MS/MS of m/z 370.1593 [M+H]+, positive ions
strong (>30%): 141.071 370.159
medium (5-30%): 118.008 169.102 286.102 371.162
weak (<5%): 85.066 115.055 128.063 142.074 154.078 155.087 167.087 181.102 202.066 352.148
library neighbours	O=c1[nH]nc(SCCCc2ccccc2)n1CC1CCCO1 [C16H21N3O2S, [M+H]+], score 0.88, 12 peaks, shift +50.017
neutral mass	369.1511
formula	C20H23N3O2S
smiles	O=c1[nH]nc(SCCCc2cccc3ccccc23)n1CC1CCCO1
instrument	Bruker timsTOF Pro 2
collision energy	stepped 20/40/60 eV
ccs	178.8
